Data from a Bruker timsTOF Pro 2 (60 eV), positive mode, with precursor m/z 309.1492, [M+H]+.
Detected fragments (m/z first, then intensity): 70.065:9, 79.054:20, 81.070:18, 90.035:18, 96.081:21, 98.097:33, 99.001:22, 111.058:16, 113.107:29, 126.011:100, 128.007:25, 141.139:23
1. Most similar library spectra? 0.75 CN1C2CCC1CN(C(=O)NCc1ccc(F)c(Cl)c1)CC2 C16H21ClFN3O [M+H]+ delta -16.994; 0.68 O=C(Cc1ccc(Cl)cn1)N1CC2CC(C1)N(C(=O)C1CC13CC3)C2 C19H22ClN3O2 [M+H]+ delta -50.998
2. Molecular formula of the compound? C15H21ClN4O
3. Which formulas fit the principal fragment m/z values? 141.139 C8H17N2+, 126.011 C6H5ClN+, 113.107 C6H13N2+, 98.097 C6H12N+, 96.081 C6H10N+
4. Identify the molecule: N-[(5-chloropyridin-2-yl)methyl]-9-methyl-3,9-diazabicyclo[4.2.1]nonane-3-carboxamide
5. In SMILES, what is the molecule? CN1C2CCC1CN(C(=O)NCc1ccc(Cl)cn1)CC2
